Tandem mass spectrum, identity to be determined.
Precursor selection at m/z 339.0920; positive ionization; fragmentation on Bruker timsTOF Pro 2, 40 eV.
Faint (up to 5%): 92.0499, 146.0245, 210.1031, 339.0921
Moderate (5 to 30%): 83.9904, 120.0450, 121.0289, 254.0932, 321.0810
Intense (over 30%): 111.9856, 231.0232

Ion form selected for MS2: [M+H]+. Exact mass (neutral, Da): 338.0837. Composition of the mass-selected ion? C17H15N4O2S+. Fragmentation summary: 321.0810 C17H13N4OS+, 254.0932 C14H12N3O2+, 231.0232 C11H7N2O2S+, 146.0245 C8H4NO2+, 120.0450 C7H6NO+, 111.9856 C4H2NOS+, 92.0499 C6H6N+, 83.9904 C3H2NS+. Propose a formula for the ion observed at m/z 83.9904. C3H2NS+. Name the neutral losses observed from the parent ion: H2O (water) to 321.0810. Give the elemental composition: C17H14N4O2S. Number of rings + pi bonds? 13. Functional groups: amide; benzene ring; pyridine; thiazole. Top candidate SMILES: O=C(NCc1ccncc1)c1ccc(NC(=O)c2cscn2)cc1.
